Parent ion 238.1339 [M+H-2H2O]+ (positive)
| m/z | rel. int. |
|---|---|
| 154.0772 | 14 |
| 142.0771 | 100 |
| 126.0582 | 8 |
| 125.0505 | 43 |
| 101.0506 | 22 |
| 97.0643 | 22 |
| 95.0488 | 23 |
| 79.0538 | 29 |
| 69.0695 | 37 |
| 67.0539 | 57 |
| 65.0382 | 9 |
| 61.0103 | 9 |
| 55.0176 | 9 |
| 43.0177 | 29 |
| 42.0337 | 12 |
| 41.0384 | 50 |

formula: C15H19N3O2
smiles: COCC(C)C(=O)NCc1ccccc1-n1ccnc1
instrument: Orbitrap ID-X
collision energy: 60% (normalized)
